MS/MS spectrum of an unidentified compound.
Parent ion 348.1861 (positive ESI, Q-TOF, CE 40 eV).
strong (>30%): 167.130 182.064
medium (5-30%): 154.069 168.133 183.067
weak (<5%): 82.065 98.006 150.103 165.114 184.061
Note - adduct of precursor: [M+H]+. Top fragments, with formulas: 182.064 C9H12NOS+, 167.130 C8H15N4+, 165.114 C8H13N4+, 154.069 C8H12NS+, 150.103 C8H12N3+, 98.006 C4H4NS+. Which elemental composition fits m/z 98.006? C4H4NS+. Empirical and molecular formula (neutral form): C17H25N5OS. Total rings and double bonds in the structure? 8. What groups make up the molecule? amide; piperidine; thiazole. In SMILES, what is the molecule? Cn1cnnc1C1CCN(C(=O)Cc2csc(C(C)(C)C)n2)CC1.
